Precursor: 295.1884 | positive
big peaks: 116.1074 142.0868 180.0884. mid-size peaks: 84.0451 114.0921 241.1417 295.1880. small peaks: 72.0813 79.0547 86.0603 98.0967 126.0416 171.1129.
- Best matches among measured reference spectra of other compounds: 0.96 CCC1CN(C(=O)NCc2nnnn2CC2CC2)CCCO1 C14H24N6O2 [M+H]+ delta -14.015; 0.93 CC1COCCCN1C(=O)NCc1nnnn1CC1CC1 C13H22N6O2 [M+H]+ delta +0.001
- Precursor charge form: [M+H]+
- What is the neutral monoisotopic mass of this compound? 294.1804
- Which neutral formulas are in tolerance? C15H25F3O2 (+1.6 ppm), C18H27FS (-2.1 ppm), C13H22N6O2 (+2.4 ppm), C8H23ClN10 (+5.3 ppm), C12H26N2O6 (+6.9 ppm); 17 CHNOPSFCl formulas within 10 ppm
- Which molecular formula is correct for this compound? C13H22N6O2
- Which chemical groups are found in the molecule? urea
- What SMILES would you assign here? CC1CN(C(=O)NCc2nnnn2CC2CC2)CCCO1
- Which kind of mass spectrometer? Bruker timsTOF Pro 2
- CE: 20 eV
- Collision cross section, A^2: 168.1
